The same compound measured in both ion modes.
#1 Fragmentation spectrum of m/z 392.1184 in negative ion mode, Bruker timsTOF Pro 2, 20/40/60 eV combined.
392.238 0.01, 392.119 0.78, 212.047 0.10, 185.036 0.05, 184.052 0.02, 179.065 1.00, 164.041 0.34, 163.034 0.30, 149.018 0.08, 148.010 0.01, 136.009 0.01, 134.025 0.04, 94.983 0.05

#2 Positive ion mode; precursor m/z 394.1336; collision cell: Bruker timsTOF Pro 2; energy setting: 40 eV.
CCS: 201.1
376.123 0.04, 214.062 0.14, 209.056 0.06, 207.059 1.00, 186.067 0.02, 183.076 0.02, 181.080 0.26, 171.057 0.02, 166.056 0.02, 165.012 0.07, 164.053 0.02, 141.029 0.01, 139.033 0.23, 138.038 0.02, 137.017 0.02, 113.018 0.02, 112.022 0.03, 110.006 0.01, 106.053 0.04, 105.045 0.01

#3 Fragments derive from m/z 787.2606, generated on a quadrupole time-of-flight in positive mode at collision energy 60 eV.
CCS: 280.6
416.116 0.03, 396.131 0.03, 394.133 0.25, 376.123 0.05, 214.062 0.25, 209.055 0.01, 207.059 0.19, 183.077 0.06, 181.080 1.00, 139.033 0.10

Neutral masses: 393.1257 from 392.1184 as [M-H]-; 393.1263 from 394.1336 as [M+H]+; 393.1267 from 787.2606 as [2M+H]+.
Empirical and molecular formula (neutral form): C20H19N5O2S. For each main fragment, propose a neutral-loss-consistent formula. from the [M-H]- precursor, 212.047 C11H6N3O2-; 179.065 C9H11N2S-; 164.041 C8H8N2S-; 163.034 C8H7N2S-; 149.018 C7H5N2S-. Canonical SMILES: CC(C)c1nn(C)c2sc(C(=O)Nc3cccc(Oc4cccnn4)c3)cc12. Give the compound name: 1-methyl-3-(propan-2-yl)-N-[3-(pyridazin-3-yloxy)phenyl]-1H-thieno[2,3-c]pyrazole-5-carboxamide.
